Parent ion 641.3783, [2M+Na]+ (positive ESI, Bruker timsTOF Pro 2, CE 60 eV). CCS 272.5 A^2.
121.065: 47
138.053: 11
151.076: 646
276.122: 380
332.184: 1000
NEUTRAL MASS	309.1940
FORMULA	C17H27NO4
FRAGMENTS	332.184 C17H27NNaO4+, 276.122 C13H19NNaO4+, 151.076 C9H11O2+
DIAGNOSTIC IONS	121.065 = methoxybenzyl
GROUPS	amide; methoxy; benzene ring
SMILES	C(c1ccc(OC)cc1OC)N(C(=O)COCC)C(C)(C)C
NAME	N-tert-butyl-N-[(2,4-dimethoxyphenyl)methyl]-2-ethoxyacetamide
